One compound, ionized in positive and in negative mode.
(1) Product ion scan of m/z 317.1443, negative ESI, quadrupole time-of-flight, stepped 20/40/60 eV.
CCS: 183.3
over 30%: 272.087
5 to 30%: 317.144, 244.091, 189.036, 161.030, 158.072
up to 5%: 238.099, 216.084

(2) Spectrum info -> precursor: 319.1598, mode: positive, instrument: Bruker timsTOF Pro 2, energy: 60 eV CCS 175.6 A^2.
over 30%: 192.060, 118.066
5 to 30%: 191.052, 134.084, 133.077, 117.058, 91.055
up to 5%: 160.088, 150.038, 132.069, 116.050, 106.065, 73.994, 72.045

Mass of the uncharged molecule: 318.1516 from 317.1443 as [M-H]-, 318.1525 from 319.1598 as [M+H]+.
{"formula": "C16H22N4OS", "fragments": "from the [M+H]+ precursor, 192.060 C9H10N3S+; 91.055 C7H7+; 72.045 C3H6NO+", "smiles": "Cc1ccc(-c2nnc(SC(C(=O)N(C)C)C(C)C)[nH]2)cc1"}
